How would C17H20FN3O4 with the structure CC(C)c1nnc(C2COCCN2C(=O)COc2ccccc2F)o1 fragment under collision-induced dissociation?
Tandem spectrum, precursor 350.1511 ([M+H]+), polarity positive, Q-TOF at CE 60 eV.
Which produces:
70.030 12
74.016 7
75.024 14
77.039 34
84.045 6
85.053 10
86.061 14
92.027 3
95.030 85
97.046 100
98.061 24
99.068 6
105.035 3
113.072 4
123.036 8
125.040 56
127.063 18
Ion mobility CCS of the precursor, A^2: 176.7
